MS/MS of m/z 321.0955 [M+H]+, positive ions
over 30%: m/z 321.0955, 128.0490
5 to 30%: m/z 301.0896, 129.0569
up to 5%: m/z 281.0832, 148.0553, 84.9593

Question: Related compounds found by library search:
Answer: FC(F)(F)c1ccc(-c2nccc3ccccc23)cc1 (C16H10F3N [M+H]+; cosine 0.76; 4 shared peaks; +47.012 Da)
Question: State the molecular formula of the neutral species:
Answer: C15H11F3N4O
Question: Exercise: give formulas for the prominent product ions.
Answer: 301.0896 C15H11F2N4O+, 128.0490 C9H6N+
Question: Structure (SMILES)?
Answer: c1ccnc2ccc(C(=O)Nc3cn(C)nc3C(F)(F)F)cc12
Question: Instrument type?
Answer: Orbitrap ID-X
Question: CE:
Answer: stepped or merged NCE 20/45/60
